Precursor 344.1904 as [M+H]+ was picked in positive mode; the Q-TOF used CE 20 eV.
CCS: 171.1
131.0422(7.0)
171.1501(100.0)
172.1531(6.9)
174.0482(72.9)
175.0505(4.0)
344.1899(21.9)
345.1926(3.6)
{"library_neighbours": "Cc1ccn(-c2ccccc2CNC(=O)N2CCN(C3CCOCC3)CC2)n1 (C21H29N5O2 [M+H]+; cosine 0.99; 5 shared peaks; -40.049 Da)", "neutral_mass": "343.1820", "formula": "C15H23F2N5O2", "smiles": "CC(C)(C)C(=O)N1CCN(C(=O)NCc2nccn2C(F)F)CC1"}
